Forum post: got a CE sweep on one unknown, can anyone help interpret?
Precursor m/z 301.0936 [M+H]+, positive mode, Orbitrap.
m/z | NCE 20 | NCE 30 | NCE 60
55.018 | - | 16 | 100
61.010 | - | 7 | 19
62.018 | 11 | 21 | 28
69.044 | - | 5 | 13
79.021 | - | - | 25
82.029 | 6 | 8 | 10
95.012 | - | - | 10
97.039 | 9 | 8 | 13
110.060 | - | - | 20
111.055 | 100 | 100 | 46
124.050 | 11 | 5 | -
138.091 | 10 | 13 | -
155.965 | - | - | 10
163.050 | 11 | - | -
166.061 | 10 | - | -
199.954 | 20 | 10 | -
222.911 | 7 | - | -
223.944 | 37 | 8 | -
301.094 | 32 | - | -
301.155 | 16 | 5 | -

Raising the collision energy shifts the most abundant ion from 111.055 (C5H7N2O+) to 55.018 (C3H3O+).
fragments: 166.061 C7H8N3O2+; 163.050 C8H7N2O2+; 124.050 C5H6N3O+; 111.055 C5H7N2O+; 110.060 C6H8NO+; 97.039 C4H5N2O+; 69.044 C3H5N2+; 55.018 C3H3O+
formula: C14H12N4O4
smiles: Cc1noc(C2CN(C(=O)c3cc(-c4ccco4)on3)C2)n1
